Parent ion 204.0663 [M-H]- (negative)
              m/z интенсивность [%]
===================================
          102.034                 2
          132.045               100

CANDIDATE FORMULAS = C11H11NO3 (-1.5 ppm), C6H12ClN5O (+2.6 ppm), C6H11F4NO2 (+4.8 ppm); 5 CHNOPSFCl formulas within 5 ppm
FORMULA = C11H11NO3
CLASS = Organoheterocyclic compounds > Isoindoles and derivatives
SMILES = O=C(O)CCN1Cc2ccccc2C1=O
INSTRUMENT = Orbitrap ID-X
COLLISION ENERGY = NCE 30%
